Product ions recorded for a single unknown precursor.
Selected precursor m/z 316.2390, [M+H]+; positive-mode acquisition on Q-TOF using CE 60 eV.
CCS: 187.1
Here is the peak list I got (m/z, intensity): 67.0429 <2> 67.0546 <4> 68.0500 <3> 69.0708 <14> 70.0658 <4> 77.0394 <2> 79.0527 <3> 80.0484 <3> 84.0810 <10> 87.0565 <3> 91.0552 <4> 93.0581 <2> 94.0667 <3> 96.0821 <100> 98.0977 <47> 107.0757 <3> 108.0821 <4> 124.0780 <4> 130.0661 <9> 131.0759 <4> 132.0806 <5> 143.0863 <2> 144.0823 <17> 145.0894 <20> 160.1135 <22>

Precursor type [M+H]+; M(neutral) = 316.2390 - 1.0073 = 315.2317 Da.
Mass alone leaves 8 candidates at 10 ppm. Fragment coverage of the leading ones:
C16H30FN3O2 -1.5 ppm, 70%
C19H29N3O +2.1 ppm, 97%
C12H26FN9 +7.0 ppm, 74%
A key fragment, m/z 124.0780, matches C7H10NO+ derived from C19H29N3O and has no counterpart in C12H26FN9.
Formula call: C19H29N3O | +2.1 ppm | RDBE 7
Top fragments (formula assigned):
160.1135 C11H14N+, loss of C8H16N2O
145.0894 C10H11N+, loss of C9H19N2O
144.0823 C10H10N+, loss of C9H20N2O
98.0977 C6H12N+, loss of C13H18N2O
96.0821 C6H10N+, loss of C13H20N2O
84.0810 C5H10N+, loss of C14H20N2O; tetrahydropyridinium (piperidine type)
69.0708 C5H9+, loss of C14H21N3O
Answer: C19H29N3O, Cc1ccc(NC2CCN(CC(=O)NC3CCCC3)CC2)cc1
